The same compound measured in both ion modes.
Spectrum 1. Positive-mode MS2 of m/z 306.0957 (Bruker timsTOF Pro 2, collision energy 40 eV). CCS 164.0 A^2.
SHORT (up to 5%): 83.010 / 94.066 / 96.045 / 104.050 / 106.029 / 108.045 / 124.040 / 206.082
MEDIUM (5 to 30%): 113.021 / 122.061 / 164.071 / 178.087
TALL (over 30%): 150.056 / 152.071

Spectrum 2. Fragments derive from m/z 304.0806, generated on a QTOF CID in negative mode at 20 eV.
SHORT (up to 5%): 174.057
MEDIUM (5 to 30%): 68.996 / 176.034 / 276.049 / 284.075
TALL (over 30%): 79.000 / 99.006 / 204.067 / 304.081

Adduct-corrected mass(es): 305.0884 from 306.0957 as [M+H]+, 305.0879 from 304.0806 as [M-H]-.
What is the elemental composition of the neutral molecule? C13H14F3NO4. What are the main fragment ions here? from the [M-H]- precursor, 284.075 C13H12F2NO4-, 204.067 C11H10NO3-, 99.006 C2H2F3O-, 79.000 C2HF2O-, 68.996 CF3-. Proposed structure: O=C(CCOCC(F)(F)F)Nc1ccc2c(c1)OCCO2.
